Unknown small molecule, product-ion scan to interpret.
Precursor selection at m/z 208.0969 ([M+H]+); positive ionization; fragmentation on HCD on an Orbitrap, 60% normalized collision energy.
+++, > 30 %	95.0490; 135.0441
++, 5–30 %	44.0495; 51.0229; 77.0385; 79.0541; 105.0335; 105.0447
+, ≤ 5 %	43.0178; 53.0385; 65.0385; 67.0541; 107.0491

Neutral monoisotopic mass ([M+H]+): 208.0969 - 1.0073 = 207.0896 Da
Formula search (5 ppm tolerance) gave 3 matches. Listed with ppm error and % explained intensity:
C11H13NO3 +0.4 ppm, 97%
C9H15F2NS +1.4 ppm, 19%
C6H14ClN5O +4.5 ppm, 62%
Going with C11H13NO3 here - most fragments fit it, +0.4 ppm off, RDBE 6.
Going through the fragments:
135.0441 C8H7O2+, loss of C3H7NO; methylenedioxybenzyl or methoxybenzoyl
105.0335 C7H5O+, loss of C4H9NO2
95.0490 C6H7O+, loss of C5H7NO2
79.0541 C6H7+, loss of C5H7NO3
77.0385 C6H5+, loss of C5H9NO3; phenyl
44.0495 C2H6N+, loss of C9H8O3
Formula C11H13NO3 - structure CC(=O)N(C)Cc1ccc2c(c1)OCO2.
